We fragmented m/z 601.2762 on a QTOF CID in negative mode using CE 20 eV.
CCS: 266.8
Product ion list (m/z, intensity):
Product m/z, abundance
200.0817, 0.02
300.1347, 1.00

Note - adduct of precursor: [2M-H]-. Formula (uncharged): C16H19N3O3. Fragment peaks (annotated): 300.1347 C16H18N3O3-. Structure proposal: Cc1c(C(=O)Nc2cccc(C(=O)O)c2)cnn1CC(C)C.
